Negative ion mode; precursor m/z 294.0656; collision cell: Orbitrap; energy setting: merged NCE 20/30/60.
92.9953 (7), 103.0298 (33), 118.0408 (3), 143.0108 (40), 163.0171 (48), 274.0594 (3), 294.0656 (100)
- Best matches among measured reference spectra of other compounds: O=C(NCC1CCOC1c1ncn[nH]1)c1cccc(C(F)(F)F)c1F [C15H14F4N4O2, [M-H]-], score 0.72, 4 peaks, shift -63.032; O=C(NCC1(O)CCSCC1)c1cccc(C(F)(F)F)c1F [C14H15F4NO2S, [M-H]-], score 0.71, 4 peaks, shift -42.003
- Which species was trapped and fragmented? [M-H]-
- Formula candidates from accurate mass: C10H17NO7S (+1.0 ppm), C14H9F4N3 (-1.3 ppm), C11H19ClNO4P (-3.9 ppm); 23 CHNOPSFCl formulas within 5 ppm
- From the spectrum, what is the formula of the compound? C14H9F4N3
- Can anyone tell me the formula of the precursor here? C14H8F4N3-
- Which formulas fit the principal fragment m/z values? 163.0171 C7H3F4-, 143.0108 C7H2F3-, 103.0298 C6H3N2-
- Going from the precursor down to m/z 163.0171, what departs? C7H5N3
- Connectivity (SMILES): N#Cc1ccc(NCc2cc(F)cc(C(F)(F)F)c2)cn1
- What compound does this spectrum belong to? 5-({[3-fluoro-5-(trifluoromethyl)phenyl]methyl}amino)pyridine-2-carbonitrile
